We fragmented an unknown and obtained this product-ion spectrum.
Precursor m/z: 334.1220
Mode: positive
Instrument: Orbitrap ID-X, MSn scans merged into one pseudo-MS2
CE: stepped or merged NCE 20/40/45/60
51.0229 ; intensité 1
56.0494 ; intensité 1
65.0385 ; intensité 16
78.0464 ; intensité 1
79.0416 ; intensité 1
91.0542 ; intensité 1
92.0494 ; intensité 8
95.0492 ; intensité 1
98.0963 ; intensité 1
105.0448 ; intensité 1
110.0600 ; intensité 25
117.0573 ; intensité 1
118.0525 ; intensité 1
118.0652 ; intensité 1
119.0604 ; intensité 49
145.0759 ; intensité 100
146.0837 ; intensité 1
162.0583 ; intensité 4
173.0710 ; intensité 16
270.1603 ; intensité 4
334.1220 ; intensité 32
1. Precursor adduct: [M+H]+
2. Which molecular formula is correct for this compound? C16H19N3O3S
3. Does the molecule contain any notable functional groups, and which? amide; sulfone; pyridine; pyrrolidine; imidazole
4. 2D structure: Cc1cccn2cc(CC(=O)N3CC4CS(=O)(=O)CC4C3)nc12
